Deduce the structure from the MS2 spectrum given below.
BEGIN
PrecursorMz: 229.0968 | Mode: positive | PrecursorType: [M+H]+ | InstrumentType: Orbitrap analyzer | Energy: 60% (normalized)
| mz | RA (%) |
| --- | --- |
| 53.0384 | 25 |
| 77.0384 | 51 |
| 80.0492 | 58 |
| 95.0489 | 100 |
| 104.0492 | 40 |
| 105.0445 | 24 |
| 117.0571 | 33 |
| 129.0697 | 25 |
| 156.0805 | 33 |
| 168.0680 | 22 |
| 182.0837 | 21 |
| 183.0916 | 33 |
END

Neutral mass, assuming [M+H]+: 229.0968 - 1.0073 = 228.0895 Da.
Only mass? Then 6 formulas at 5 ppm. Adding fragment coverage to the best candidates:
C13H12N2O2 -1.6 ppm, 100%
C8H13ClN6 +2.2 ppm, 50%
C5H14ClFN6O -2.8 ppm, 46%
C6H12N8S -4.6 ppm, 34%
C13H12N2O2 explains m/z 156.0805 as C11H10N+, a fragment for which C8H13ClN6 has no subformula.
The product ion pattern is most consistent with C13H12N2O2 (mass error -1.6 ppm, RDBE 9).
Subformula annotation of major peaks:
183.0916 C12H11N2+, loss of formic acid (or H2O + CO) (CH2O2)
182.0837 C12H10N2+, loss of CH3O2
168.0680 C11H8N2+, loss of C2H5O2
156.0805 C11H10N+, loss of C2H3NO2
105.0445 C6H5N2+, loss of C7H8O2
77.0384 C6H5+, loss of C7H8N2O2; phenyl
53.0384 C4H5+, loss of C9H8N2O2
Here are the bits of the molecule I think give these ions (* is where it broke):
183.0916 *C1CC1c1cnn(-c2ccccc2)c1
182.0837 *C1CC1c1cnn(-c2ccccc2)c1
168.0680 *CC(*)c1cnn(-c2ccccc2)c1
105.0445 *C1CC1c1cnn(*)c1
Our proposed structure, O=C(O)C1CC1c1cnn(-c2ccccc2)c1, matches the formula C13H12N2O2.
